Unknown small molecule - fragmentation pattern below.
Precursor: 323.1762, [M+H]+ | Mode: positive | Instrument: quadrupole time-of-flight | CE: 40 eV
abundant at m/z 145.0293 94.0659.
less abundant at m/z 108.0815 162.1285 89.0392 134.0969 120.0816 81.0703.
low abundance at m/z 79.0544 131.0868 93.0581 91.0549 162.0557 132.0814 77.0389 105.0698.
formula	C20H22N2O2
smiles	c12ccccc1cc(C(=O)N1CCCCCC1c1cccn1C)o2
